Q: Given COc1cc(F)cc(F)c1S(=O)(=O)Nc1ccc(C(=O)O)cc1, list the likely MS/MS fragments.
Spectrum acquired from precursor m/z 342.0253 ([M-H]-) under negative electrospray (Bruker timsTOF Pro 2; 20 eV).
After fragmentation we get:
mass=342.025 | y=100 | label=C14H10F2NO5S-
mass=278.029 | y=32 | label=C13H9FNO3S-
mass=322.020 | y=31 | label=C14H9FNO5S-
mass=199.044 | y=22
mass=306.996 | y=16 | label=C13H6FNO5S-
mass=243.034 | y=14
mass=258.057 | y=12
mass=228.047 | y=6
mass=263.005 | y=5
mass=202.067 | y=5
mass=214.066 | y=4
CCS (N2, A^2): 169.3
